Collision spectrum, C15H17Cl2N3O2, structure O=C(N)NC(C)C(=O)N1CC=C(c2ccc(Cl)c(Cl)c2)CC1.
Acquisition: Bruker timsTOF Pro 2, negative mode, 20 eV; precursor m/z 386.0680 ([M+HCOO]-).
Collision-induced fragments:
113.034   458 = C4H5N2O2-
297.056   1000 = C14H15Cl2N2O-
340.063   364 = C15H16Cl2N3O2-
Collision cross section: 187.7
